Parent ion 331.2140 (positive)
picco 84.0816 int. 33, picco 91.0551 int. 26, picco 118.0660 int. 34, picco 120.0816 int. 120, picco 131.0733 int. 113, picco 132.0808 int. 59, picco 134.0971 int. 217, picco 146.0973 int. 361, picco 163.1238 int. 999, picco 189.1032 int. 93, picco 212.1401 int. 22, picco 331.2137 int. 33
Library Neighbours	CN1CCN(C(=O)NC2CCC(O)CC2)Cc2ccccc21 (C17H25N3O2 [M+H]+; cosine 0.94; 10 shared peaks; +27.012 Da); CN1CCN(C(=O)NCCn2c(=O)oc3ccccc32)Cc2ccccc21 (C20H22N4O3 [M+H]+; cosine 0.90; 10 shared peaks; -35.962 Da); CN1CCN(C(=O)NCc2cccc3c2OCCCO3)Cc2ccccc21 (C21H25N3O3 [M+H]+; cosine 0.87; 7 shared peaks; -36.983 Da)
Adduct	[M+H]+
Neutral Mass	330.2056
Formula	C18H26N4O2
Smiles	N1(C(=O)NC2CCN(C(C)=O)CC2)CCN(C)c2ccccc2C1
Name	N-(1-acetylpiperidin-4-yl)-1-methyl-2,3,4,5-tetrahydro-1H-1,4-benzodiazepine-4-carboxamide
Instrument	Bruker timsTOF Pro 2
Collision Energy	20/40/60 eV combined
Ccs	170.1
